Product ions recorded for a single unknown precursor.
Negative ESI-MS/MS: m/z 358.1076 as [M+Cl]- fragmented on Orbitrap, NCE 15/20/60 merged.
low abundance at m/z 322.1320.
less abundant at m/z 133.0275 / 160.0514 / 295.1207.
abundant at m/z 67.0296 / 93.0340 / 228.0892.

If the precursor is [M+Cl]-, then M = 358.1076 - 34.9694 = 323.1382 Da.
Mass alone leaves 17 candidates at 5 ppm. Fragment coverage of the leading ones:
C17H17N5O2 -0.1 ppm, 100%
C9H19ClFN9O -1.0 ppm, 95%
C17H25NOS2 +1.4 ppm, 73%
C9H21N7O4S +1.9 ppm, 89%
C12H20F3N5S -2.9 ppm, 68%
We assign C17H17N5O2, which fits the MS/MS peaks best (-0.1 ppm; RDBE = 12).
Product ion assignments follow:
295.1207 C16H15N4O2-, loss of CH2ClN
228.0892 C11H10N5O-, loss of C6H7ClO
160.0514 C8H6N3O-, loss of C9H11ClN2O
93.0340 C6H5O-, loss of C11H12ClN5O
67.0296 C3H3N2-, loss of C14H14ClN3O2
For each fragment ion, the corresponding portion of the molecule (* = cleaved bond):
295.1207 *c1nc(COc2ccccc2)oc1NCCCn1ccnc1
228.0892 *Cc1nc(C#N)c(NCCCn2ccnc2)o1
160.0514 *CCCNc1oc(C*)nc1C#N
93.0340 *Oc1ccccc1
Taken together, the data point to N#Cc1nc(COc2ccccc2)oc1NCCCn1ccnc1 (C17H17N5O2).
